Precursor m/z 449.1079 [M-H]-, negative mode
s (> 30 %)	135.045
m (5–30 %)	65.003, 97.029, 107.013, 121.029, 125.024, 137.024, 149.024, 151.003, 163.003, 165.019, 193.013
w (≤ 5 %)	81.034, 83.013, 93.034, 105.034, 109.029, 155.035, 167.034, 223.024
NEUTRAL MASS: 450.1162
FORMULA: C21H22O11
FRAGMENTS: 193.013 C9H5O5-; 135.045 C8H7O2-; 125.024 C6H5O3-
CLASS: Phenylpropanoids and polyketides > Flavonoids > Flavonoid glycosides
NP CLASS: Shikimates and Phenylpropanoids / Flavonoids
SMILES: O=C1CC(c2ccc(O)c(O)c2)Oc2cc(O)c(C3OC(CO)C(O)C(O)C3O)c(O)c21
NAME: 2-(3,4-dihydroxyphenyl)-5,7-dihydroxy-6-[3,4,5-trihydroxy-6-(hydroxymethyl)oxan-2-yl]-2,3-dihydrochromen-4-one
MAIN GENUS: Aspalathus
INSTRUMENT: Orbitrap ID-X
COLLISION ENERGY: 60% (normalized)
